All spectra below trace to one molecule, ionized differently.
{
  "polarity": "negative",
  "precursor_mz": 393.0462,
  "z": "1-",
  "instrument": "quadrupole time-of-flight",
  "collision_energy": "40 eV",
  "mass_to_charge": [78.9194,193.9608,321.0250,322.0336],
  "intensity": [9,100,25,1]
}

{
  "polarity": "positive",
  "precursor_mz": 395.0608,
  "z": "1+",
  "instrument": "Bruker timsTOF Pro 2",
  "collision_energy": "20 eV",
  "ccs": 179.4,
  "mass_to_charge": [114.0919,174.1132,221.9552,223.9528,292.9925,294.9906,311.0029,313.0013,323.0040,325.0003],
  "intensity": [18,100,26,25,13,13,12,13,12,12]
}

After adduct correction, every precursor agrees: 394.0535 from 393.0462 as [M-H]-, 394.0535 from 395.0608 as [M+H]+.
Formula: C17H19BrN2O4
Fragments: from the [M-H]- precursor, 321.0250 C14H14BrN2O2-, 193.9608 C8H5BrN-, 78.9194 Br-
Smiles: O=C(O)CCN(C(=O)c1[nH]c2ccccc2c1Br)C1CCOCC1
